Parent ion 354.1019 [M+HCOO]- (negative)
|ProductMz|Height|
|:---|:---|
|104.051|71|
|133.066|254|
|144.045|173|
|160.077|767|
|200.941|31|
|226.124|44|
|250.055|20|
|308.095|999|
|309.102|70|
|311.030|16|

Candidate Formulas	C15H19NO4S (+0.7 ppm), C10H19F4NO3S (+4.9 ppm), C9H19ClF3N3O3 (-9.7 ppm); 42 CHNOPSFCl formulas within 10 ppm
Formula	C15H19NO4S
Precursor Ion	C16H20NO6S-
Smiles	O=S1(=O)CCC(O)(CNCc2cc3ccccc3o2)CC1
Instrument	Bruker timsTOF Pro 2
Collision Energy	stepped 20/40/60 eV
Ccs	197.5
